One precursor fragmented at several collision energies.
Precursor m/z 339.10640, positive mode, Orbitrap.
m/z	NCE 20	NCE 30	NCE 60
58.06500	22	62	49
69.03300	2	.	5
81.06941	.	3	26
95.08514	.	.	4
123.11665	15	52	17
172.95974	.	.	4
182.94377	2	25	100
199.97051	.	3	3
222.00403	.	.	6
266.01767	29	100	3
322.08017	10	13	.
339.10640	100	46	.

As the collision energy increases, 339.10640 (C16H24BrN2O+) gives way to 182.94377 (C7H4BrO+) as the dominant ion.
1. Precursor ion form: [M+H]+
2. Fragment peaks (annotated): 322.08017 C16H21BrNO+; 266.01767 C12H13BrNO+; 182.94377 C7H4BrO+; 123.11665 C9H15+; 81.06941 C6H9+; 58.06500 C3H8N+
3. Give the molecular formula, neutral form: C16H23BrN2O
4. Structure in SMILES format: C1(C)(C)CC(NC(=O)c2cccc(Br)c2)CC(C)(C)N1
5. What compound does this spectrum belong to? 3-bromo-N-(2,2,6,6-tetramethylpiperidin-4-yl)benzamide
